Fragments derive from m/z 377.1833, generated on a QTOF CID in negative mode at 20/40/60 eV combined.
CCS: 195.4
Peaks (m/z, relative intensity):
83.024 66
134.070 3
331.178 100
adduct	[M+HCOO]-
candidate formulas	C17H24N4O3 (+0.8 ppm), C12H27F3N4OS (-2.0 ppm), C17H27ClF2N2 (+6.1 ppm); 25 CHNOPSFCl formulas within 10 ppm
formula	C17H24N4O3
precursor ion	C18H25N4O5-
groups	amide; lactam
smiles	Cc1nc(C2(NC(=O)C3CC(=O)N(C4CCCC4)C3)CCC2)no1
